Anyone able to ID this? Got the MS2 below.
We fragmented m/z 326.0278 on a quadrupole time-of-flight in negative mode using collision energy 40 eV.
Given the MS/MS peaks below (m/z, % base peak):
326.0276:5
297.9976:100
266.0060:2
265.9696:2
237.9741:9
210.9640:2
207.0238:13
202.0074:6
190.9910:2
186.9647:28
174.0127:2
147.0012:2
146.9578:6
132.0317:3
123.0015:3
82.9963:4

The [M-H]- assignment implies a neutral mass of 326.0278 + 1.0073 = 327.0351 Da.
My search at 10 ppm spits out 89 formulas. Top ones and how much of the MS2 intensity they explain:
C12H13N3O4S2 +1.0 ppm, 100%
C11H11FN5O2PS -1.3 ppm, 100%
C10H15FNO6PS +2.8 ppm, 100%
Tie-break: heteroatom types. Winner C12H13N3O4S2 (+1.0 ppm, RDBE 8); runner-up C11H11FN5O2PS needs more element kinds.
Candidate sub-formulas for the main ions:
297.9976 C10H8N3O4S2-, loss of ethylene (C2H4)
237.9741 C8H4N3O2S2-, loss of C4H8O2
146.9578 C4H3O2S2-, loss of C8H9N3O2
82.9963 C4H3S-, loss of C8H9N3O4S
Fragmentation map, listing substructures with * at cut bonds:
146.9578 *S(=O)(=O)c1cccs1
82.9963 *c1cccs1
Compound: COC(=O)c1c(NS(=O)(=O)c2cccs2)nc2n1CCC2; Formula: C12H13N3O4S2
